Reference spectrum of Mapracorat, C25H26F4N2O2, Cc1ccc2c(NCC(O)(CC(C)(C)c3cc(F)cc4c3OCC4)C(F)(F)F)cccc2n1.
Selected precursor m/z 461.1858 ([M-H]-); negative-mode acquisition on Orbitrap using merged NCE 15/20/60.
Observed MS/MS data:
137.040 9
142.066 8
156.082 3
157.077 2
171.092 3
177.071 3
213.102 4
219.082 6
371.175 4
391.181 100
